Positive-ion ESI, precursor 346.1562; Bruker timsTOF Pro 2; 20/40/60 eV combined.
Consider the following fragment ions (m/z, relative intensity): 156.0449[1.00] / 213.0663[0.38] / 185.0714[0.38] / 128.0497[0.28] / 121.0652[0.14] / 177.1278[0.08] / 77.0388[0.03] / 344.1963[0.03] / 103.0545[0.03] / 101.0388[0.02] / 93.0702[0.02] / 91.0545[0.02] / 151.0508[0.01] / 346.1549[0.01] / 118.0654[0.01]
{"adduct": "[M+H]+", "precursor_ion": "C21H20N3O2+", "diagnostic_ions": "77.0388 = phenyl", "formula": "C21H19N3O2", "smiles": "O=C(NCC(=O)N1CCCc2ccccc21)c1cccc2cccnc12", "name": "N-[2-oxo-2-(1,2,3,4-tetrahydroquinolin-1-yl)ethyl]quinoline-8-carboxamide"}
